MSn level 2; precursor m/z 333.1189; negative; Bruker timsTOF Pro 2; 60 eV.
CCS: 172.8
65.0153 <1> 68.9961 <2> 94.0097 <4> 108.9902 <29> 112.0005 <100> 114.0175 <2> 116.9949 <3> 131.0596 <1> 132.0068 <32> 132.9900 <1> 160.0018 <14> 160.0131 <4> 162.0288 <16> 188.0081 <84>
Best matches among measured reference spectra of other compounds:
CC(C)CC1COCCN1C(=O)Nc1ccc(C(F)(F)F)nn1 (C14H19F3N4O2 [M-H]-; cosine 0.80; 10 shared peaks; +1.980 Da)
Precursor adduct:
[M-H]-
Neutral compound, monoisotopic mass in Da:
334.1253
MolecularFormula:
C13H17F3N4O3
Which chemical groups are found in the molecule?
alcohol, urea, piperidine, trifluoromethyl
In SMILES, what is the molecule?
O=C(Nc1ccc(C(F)(F)F)nn1)N1CCCC(OCCO)C1
